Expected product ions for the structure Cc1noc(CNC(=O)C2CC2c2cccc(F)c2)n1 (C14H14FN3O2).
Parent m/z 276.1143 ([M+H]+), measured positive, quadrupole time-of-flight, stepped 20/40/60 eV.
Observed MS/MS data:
**large (30-100%)** 115.055 [C9H7+] 135.061 [C9H8F+] 145.045 [C10H6F+] 163.056 [C10H8FO+]
**medium (5-30%)** 109.045 [C7H6F+] 125.039 [C10H5+] 133.045 [C9H6F+] 173.051
**small (0-5%)** 83.030 99.023 [C8H3+] 162.048
CCS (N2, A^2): 168.8
